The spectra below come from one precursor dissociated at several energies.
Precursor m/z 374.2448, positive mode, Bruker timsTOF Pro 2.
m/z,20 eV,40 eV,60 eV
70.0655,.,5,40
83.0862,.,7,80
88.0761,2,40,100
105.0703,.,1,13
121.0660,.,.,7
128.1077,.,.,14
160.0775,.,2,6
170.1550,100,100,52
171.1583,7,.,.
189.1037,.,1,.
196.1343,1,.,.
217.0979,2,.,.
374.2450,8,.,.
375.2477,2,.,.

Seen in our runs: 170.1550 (C10H20NO+) tops the low-energy scan, 88.0761 (C4H10NO+) tops the high-energy scan.
adduct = [M+H]+
formula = C21H31N3O3
smiles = Cc1cc(C)cc(OCc2noc(CN(CC(C)O)C3CCCCC3)n2)c1
